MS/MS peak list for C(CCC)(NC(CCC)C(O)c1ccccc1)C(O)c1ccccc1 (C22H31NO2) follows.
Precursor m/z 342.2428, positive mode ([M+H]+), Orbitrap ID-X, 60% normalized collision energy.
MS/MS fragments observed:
strong (>30%): 91.0537 [C7H7+] 117.0695 [C9H9+] 162.1272 [C11H16N+]
medium (5-30%): 43.0542 [C3H7+] 57.0695 [C4H9+] 79.0537 [C6H7+] 103.0537 [C8H7+] 105.0694 [C8H9+] 106.0646 [C7H8N+] 119.0725 [C8H9N+] 120.0802 [C8H10N+] 130.0772 [C10H10+] 145.1009 [C11H13+]
